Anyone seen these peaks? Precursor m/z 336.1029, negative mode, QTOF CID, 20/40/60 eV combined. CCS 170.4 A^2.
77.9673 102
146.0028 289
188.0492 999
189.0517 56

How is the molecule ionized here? [M-H]-. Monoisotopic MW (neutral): 337.1096. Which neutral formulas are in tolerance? C15H17ClFN5O (-1.2 ppm), C15H19N3O4S (+1.6 ppm), C15H20ClN5S (-7.8 ppm); 68 CHNOPSFCl formulas within 10 ppm. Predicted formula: C15H19N3O4S. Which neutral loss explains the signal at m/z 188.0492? C9H8O2. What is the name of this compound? 2-(4-{[1-(propan-2-yl)-1H-imidazole-4-sulfonamido]methyl}phenyl)acetic acid. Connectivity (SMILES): c1cc(CNS(=O)(=O)c2cn(C(C)C)cn2)ccc1CC(=O)O.
